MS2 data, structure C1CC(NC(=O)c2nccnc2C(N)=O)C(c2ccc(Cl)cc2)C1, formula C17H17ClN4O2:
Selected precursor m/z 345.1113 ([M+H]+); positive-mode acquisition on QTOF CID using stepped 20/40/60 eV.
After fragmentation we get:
125.016 100
328.086 38
179.063 35
150.030 18
345.112 13
79.029 6
89.039 3
205.134 2
67.054 2
